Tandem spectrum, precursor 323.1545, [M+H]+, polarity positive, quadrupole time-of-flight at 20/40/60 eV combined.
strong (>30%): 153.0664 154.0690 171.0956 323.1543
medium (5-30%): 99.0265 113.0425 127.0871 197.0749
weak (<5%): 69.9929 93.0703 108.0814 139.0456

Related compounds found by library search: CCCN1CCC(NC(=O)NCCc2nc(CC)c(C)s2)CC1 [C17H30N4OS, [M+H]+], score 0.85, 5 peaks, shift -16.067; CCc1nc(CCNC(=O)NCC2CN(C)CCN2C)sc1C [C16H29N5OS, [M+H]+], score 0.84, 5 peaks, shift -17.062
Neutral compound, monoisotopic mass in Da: 322.1463
Formula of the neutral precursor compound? C15H22N4O2S
Peak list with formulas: 197.0749 C9H13N2OS+, 171.0956 C8H15N2S+, 154.0690 C8H12NS+, 153.0664 C7H9N2O2+, 127.0871 C6H11N2O+
Structure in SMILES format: CC(C)c1cc(NC(=O)NCc2nc(C(C)(C)C)cs2)no1
